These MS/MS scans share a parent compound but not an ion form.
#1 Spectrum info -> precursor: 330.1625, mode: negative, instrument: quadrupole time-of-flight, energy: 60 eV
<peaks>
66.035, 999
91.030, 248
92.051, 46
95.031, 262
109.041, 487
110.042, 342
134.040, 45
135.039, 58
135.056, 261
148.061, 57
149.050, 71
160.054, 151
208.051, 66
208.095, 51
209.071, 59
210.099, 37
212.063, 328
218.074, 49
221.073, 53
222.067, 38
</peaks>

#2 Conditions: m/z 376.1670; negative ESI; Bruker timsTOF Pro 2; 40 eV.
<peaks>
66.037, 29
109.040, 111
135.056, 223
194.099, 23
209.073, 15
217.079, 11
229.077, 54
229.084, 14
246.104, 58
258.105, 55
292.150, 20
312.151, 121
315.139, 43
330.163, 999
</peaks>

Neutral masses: 331.1698 from 330.1625 as [M-H]-; 331.1688 from 376.1670 as [M+HCOO]-.
Question: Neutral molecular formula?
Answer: C18H22FN3O2
Question: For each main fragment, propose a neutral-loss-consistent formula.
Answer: from the [M+HCOO]- precursor, 330.163 C18H21FN3O2-, 312.151 C18H19FN3O-, 258.105 C14H13FN3O-, 135.056 C7H7N2O-, 109.040 C5H5N2O-
Question: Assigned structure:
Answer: C(=O)(NC(C)c1cc(F)ccc1N1CCC(O)CC1)c1ccc[nH]1
Question: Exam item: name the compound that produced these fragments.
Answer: N-{1-[5-fluoro-2-(4-hydroxypiperidin-1-yl)phenyl]ethyl}-1H-pyrrole-2-carboxamide
